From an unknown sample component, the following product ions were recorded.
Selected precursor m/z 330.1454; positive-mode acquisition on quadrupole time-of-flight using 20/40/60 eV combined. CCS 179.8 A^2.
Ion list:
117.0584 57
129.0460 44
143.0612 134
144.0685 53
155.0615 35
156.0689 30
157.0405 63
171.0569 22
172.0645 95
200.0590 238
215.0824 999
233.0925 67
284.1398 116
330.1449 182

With [M+H]+ as the ion type, we get M = 330.1454 - 1.0073 = 329.1381.
Note: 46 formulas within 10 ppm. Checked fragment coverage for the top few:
C17H19N3O4 +1.7 ppm, 100%
C15H24NO5P -3.3 ppm, 97%
C15H16FN7O -5.8 ppm, 97%
C16H22F2NO2P +7.6 ppm, 97%
The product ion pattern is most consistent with C17H19N3O4 (mass error +1.7 ppm, RDBE 10).
Explained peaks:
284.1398 C16H18N3O2+, loss of formic acid (or H2O + CO) (CH2O2)
215.0824 C12H11N2O2+, loss of C5H9NO2
200.0590 C11H8N2O2+, loss of C6H12NO2
172.0645 C10H8N2O+, loss of C7H12NO3
143.0612 C9H7N2+, loss of C8H13NO4
Substructure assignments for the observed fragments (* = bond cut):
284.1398 *C1CCCN1C(=O)c1ccn(-c2cc(C)ccc2OC)n1
215.0824 *C(=O)c1ccn(-c2cc(C)ccc2OC)n1
Compound: COc1ccc(C)cc1-n1ccc(C(=O)N2CCCC2C(=O)O)n1; Formula: C17H19N3O4
